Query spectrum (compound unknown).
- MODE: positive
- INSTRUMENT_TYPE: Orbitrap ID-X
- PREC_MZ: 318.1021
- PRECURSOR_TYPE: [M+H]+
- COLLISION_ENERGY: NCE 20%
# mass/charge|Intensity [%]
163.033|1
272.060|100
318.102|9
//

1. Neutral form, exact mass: 317.0946
2. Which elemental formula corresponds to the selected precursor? C14H16N5O2S+
3. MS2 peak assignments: 272.060 C12H10N5OS+
4. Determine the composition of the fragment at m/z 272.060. C12H10N5OS+
5. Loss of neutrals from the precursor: C2H6O (ethanol) to 272.060
6. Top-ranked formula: C14H15N5O2S
7. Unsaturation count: 10
8. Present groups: ester; thiophene; pyrazole; pyrimidine
9. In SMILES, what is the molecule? CCOC(=O)c1cnn(-c2ncnc3sc(C)c(C)c23)c1N
